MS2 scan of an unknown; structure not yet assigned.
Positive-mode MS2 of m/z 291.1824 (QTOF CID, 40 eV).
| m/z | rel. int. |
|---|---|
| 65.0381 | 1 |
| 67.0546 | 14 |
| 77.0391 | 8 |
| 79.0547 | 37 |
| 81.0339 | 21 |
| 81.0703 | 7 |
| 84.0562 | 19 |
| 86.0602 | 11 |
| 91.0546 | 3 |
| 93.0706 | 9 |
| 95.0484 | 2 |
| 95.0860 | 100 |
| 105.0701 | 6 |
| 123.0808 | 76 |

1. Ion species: [M+H]+
2. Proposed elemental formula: C15H22N4O2
3. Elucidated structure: Cn1ncnc1C1COCCN1C(=O)C1C2CCCCC21
